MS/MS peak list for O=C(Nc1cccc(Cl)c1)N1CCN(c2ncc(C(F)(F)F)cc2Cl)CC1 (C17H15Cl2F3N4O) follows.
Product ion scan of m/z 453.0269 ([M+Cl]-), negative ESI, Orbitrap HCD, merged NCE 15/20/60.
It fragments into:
112.9850 (43) | 194.9935 (36) "C6H3ClF3N2-" | 248.9593 (41) | 264.0506 (100) | 417.0496 (82) "C17H14Cl2F3N4O-"
